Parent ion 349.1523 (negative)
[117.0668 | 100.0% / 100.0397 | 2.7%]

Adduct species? [M+HCOO]-. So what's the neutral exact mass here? 304.1535. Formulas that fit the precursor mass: C10H23F3N4OS (-1.2 ppm), C15H20N4O3 (+1.8 ppm), C14H25ClN2O3 (-4.2 ppm), C9H22F2N4O5 (-5.7 ppm), C14H24O7 (+6.2 ppm); 20 CHNOPSFCl formulas within 10 ppm. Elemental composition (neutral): C15H20N4O3. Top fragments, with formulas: 117.0668 C4H9N2O2-. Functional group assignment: alcohol, urea, benzene ring. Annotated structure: C(NC(=O)NCC(C)O)C(C)c1nc(-c2ccccc2)no1. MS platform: Bruker timsTOF Pro 2. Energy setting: 20 eV. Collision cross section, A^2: 191.2.
